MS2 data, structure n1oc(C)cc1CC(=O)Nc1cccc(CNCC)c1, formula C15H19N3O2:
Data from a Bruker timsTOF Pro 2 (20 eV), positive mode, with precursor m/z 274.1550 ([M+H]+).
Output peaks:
over 30%: 229.098 [C13H13N2O2+]. 5 to 30%: 199.087 [C12H11N2O+], 201.099, 274.155 [C15H20N3O2+]. up to 5%: 187.087 [C11H11N2O+].
